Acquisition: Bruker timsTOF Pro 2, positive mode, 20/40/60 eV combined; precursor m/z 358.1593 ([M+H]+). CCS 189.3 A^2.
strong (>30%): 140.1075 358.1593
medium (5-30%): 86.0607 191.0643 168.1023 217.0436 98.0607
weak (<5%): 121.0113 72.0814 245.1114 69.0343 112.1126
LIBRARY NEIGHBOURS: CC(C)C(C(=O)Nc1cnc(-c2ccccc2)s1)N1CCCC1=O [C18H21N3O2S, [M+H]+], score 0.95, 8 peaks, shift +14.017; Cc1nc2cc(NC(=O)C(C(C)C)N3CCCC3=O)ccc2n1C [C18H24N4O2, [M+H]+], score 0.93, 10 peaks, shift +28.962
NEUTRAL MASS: 357.1511
FORMULA: C19H23N3O2S
FRAGMENTS: 191.0643 C10H11N2S+, 140.1075 C8H14NO+, 86.0607 C4H8NO+
NAME: 3-methyl-N-(4-methyl-2-phenyl-1,3-thiazol-5-yl)-2-(2-oxopyrrolidin-1-yl)butanamide
SMILES: Cc1nc(-c2ccccc2)sc1NC(=O)C(C(C)C)N1CCCC1=O
